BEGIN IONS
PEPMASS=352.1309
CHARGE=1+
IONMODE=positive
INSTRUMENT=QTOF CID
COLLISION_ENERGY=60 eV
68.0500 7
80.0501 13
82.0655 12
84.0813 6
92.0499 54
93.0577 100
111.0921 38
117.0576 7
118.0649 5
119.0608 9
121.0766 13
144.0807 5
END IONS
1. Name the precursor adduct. [M+H]+
2. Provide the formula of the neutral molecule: C14H20F3N3O2S
3. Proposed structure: CC(C(F)(F)F)S(=O)(=O)NC1CCN(Cc2ccccn2)CC1
